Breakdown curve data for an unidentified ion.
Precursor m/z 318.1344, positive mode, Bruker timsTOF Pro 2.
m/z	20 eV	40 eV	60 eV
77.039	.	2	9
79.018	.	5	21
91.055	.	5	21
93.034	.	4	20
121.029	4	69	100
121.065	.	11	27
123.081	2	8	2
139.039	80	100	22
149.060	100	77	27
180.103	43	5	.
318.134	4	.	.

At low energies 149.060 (C9H9O2+) dominates the spectrum; 121.029 (C7H5O2+) does so at high energies.
What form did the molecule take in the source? [M+H]+. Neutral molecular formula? C17H19NO5. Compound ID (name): 5-{[1-(4-methoxy-2-methylphenyl)-N-methylformamido]methyl}-2-methylfuran-3-carboxylic acid. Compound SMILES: COc1ccc(C(=O)N(C)Cc2cc(C(=O)O)c(C)o2)c(C)c1.
